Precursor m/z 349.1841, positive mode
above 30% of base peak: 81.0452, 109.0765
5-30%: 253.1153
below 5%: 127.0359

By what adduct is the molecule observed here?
[M+H]+
What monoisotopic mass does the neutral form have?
348.1762
Candidate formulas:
C18H22F2N4O (+1.9 ppm), C16H27F2N2O2P (-2.9 ppm), C15H29ClN4OS (+5.1 ppm), C17H26F2O5 (+5.7 ppm), C18H27F3OS (+9.6 ppm); 45 CHNOPSFCl formulas within 10 ppm
What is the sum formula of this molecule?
C18H22F2N4O
Assign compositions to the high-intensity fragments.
253.1153 C13H15F2N2O+; 109.0765 C6H9N2+; 81.0452 C4H5N2+
In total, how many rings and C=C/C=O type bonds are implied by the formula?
9
SMILES:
CCn1cc(CNC2CCCN(Cc3ccc(F)cc3F)C2=O)cn1
MS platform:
Bruker timsTOF Pro 2
Which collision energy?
stepped 20/40/60 eV
Collision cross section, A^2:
186.9
